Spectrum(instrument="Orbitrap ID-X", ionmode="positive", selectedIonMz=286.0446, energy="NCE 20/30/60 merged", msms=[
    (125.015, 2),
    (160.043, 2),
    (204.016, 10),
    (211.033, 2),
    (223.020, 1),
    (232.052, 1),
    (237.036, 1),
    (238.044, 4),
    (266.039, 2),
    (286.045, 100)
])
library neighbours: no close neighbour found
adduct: [M+H-H2O]+
neutral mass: 303.0478
formula: C14H10FN3O2S
rdbe: 11
smiles: Cc1cnc(NC(=O)c2c[nH]c3c(F)cccc3c2=O)s1
